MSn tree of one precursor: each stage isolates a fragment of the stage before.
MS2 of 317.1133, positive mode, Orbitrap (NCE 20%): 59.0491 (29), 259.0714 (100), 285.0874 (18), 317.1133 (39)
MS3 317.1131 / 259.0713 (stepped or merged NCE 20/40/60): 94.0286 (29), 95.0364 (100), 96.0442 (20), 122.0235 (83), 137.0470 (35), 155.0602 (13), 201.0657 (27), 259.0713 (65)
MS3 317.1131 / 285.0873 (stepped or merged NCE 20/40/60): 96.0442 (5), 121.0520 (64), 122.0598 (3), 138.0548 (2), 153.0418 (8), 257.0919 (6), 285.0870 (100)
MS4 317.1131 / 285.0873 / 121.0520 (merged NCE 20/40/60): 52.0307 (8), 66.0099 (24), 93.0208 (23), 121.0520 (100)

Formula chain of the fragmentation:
C16H17N2O5+, minus C3H6O gives C13H11N2O4+
C16H17N2O5+, minus CH4O gives C15H13N2O4+, minus C8H6NO3 gives C7H7NO+
adduct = [M+H]+
formula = C16H16N2O5
smiles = c1(OCCOC)cc(C(=O)Nc2ccc3c(c2)OCO3)ccn1
